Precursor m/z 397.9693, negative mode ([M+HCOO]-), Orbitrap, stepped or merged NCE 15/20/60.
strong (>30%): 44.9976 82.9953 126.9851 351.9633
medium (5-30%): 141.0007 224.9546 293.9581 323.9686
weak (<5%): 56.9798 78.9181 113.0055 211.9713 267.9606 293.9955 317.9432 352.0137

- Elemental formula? C14H12BrNO3S
- Best-matching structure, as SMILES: c1sccc1C(=O)OCC(=O)NCc1ccc(Br)cc1
